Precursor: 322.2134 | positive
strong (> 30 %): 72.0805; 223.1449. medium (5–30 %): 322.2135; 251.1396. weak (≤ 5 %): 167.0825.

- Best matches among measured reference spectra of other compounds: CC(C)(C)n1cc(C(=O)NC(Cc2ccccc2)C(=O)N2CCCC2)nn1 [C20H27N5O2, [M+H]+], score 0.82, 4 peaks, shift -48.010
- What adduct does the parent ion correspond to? [M+H]+
- Possible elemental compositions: C17H27N3O3 (+2.7 ppm), C15H29F2N3S (+3.4 ppm), C15H24FN7 (-5.0 ppm); 15 CHNOPSFCl formulas within 10 ppm
- What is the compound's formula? C17H27N3O3
- Top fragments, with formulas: 251.1396 C13H19N2O3+; 223.1449 C12H19N2O2+; 167.0825 C8H11N2O2+; 72.0805 C4H10N+
- SMILES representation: c1c(C(C)CC)noc1C(=O)NC(C(=O)N1CCCC1)C(C)C
- Instrument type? Bruker timsTOF Pro 2
- Which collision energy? 20 eV
- CCS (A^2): 184.5
